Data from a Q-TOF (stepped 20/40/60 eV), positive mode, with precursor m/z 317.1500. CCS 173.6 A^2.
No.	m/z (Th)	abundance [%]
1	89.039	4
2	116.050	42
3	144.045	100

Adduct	[M+H]+
Formula	C17H20N2O4
Smiles	O=C(O)CCN(C(=O)c1ccc2[nH]ccc2c1)C1CCOCC1
